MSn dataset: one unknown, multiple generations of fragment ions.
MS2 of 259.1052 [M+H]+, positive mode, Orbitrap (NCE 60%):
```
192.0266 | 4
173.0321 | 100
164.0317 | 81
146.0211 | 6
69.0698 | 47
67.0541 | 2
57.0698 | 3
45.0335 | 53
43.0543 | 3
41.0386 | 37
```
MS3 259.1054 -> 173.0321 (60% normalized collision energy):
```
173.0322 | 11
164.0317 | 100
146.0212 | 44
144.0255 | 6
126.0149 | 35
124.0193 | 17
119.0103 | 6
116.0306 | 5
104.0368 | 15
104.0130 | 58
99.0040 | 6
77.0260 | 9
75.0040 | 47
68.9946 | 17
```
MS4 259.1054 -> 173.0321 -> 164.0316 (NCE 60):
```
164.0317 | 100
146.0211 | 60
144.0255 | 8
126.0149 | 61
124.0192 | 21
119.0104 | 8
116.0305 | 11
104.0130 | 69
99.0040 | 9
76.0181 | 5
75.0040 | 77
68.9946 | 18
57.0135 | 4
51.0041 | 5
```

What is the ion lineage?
C12H14F3N2O+ -(C5H10O)-> C7H4F3N2+
Provide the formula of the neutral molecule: C12H13F3N2O. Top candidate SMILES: c1(C(F)(F)F)ccc(C2=NC(C(C)C)CO2)nc1.
